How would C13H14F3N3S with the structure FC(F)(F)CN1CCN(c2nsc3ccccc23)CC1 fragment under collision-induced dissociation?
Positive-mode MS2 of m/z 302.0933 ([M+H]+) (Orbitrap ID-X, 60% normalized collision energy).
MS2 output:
|| m/z || 相対強度 || 帰属 ||
|| 42.0337 || 0.08 || C2H4N+ ||
|| 56.0493 || 0.20 || C3H6N+ ||
|| 62.0182 || 0.17 ||  ||
|| 106.0460 || 0.33 || C4H6F2N+ ||
|| 109.0103 || 0.10 ||  ||
|| 126.0522 || 0.30 || C4H7F3N+ ||
|| 134.0057 || 0.05 || C7H4NS+ ||
|| 136.0213 || 0.27 || C7H6NS+ ||
|| 150.0370 || 0.12 ||  ||
|| 177.0480 || 1.00 || C9H9N2S+ ||
|| 203.0639 || 0.05 || C11H11N2S+ ||
